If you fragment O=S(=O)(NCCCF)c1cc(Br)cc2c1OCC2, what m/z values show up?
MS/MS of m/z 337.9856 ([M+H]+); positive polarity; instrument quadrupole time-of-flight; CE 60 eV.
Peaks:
78.047 : 0.02 | 89.039 : 0.74 | 90.047 : 1.00 | 117.034 : 0.02 | 118.042 : 0.47 | 134.037 : 0.03 | 156.966 : 0.02 | 168.965 : 0.36 | 196.959 : 0.03
